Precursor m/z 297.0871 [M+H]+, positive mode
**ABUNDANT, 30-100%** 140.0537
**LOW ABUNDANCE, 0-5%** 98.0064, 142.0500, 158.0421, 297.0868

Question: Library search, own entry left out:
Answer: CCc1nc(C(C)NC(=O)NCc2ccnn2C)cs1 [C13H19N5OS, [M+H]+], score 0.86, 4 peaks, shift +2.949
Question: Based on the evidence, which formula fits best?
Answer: C14H14F2N2OS
Question: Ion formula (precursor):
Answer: C14H15F2N2OS+
Question: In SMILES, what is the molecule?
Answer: c1(C(C)(CC)NC(=O)c2cc(F)ccc2F)nccs1
Question: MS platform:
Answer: Bruker timsTOF Pro 2
Question: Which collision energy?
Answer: 20 eV
Question: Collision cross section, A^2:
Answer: 161.6
